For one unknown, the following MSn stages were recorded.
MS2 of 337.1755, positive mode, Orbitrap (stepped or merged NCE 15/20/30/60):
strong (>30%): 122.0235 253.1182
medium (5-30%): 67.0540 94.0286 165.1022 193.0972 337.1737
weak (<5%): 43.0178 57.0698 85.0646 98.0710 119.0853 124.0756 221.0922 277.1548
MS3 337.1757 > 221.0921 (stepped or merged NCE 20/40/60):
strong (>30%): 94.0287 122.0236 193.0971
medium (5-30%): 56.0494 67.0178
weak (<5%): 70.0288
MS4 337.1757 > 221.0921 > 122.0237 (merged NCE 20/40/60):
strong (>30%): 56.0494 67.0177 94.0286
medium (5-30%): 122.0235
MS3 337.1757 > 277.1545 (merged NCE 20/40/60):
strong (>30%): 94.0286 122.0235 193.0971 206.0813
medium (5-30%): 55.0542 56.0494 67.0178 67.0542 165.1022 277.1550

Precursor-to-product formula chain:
C17H25N2O5+ -(C6H12O2)-> C11H13N2O3+ -(C5H9NO)-> C6H4NO2+
C17H25N2O5+ -(C2H4O2)-> C15H21N2O3+
What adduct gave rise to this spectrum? [M+H]+
Formula: C17H24N2O5
Inferred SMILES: COC(=O)C(NC(=O)c1ccnc(OC2CCOCC2)c1)C(C)C
